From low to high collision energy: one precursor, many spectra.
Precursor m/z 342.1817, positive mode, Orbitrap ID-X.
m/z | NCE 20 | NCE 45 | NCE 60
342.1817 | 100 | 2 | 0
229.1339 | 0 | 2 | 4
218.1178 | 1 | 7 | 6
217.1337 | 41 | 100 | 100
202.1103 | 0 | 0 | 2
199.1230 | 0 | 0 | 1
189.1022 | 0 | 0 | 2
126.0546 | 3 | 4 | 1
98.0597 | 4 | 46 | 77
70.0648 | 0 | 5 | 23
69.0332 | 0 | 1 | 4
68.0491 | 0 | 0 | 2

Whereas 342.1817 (C19H24N3O3+) is the most intense fragment under gentle conditions, 217.1337 (C13H17N2O+) prevails under harsh ones.
Adduct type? [M+H]+. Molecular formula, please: C19H23N3O3. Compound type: Organic acids and derivatives > Carboxylic acids and derivatives > Amino acids, peptides, and analogues. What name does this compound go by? Coluracetam. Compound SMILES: Cc1oc2nc3c(c(NC(=O)CN4CCCC4=O)c2c1C)CCCC3.
